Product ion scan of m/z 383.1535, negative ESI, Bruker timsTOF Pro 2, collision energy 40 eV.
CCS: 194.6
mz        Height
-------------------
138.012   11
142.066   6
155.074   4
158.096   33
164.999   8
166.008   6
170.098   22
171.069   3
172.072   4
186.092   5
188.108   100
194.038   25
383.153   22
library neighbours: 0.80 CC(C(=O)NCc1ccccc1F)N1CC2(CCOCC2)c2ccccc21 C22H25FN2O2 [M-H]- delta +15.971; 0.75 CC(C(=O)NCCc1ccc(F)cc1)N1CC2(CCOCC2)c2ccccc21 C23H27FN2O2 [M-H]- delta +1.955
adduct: [M-H]-
formula: C22H25ClN2O2
groups: amide, aniline nitrogen, benzene ring, aryl chloride
smiles: CC(C(=O)NCc1ccc(Cl)cc1)N1CC2(CCOCC2)c2ccccc21
